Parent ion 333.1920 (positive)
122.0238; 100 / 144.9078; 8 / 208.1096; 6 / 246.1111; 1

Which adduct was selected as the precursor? [M+H]+. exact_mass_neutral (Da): 332.1848. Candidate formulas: C15H26F2N4S (+0.3 ppm), C17H24N4O3 (-0.4 ppm), C17H32O2S2 (+1.1 ppm); 25 CHNOPSFCl formulas within 10 ppm. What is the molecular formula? C17H24N4O3. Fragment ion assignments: 208.1096 C10H14N3O2+; 122.0238 C6H4NO2+. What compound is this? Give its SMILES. O=C(NC1CCCCC1)N1CCN(C(=O)c2ccc(O)nc2)CC1. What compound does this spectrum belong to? N-cyclohexyl-4-(6-hydroxypyridine-3-carbonyl)piperazine-1-carboxamide. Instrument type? Bruker timsTOF Pro 2. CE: 20 eV. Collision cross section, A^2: 207.0.
